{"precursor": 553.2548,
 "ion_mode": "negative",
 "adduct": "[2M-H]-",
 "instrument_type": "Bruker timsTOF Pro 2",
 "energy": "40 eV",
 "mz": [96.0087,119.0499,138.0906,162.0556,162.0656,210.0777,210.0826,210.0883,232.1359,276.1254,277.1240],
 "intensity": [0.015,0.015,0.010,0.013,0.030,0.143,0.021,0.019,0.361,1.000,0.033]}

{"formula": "C15H19NO4", "smiles": "CC(C)CC(C(=O)O)N1C(=O)C2C3C=CC(C3)C2C1=O"}
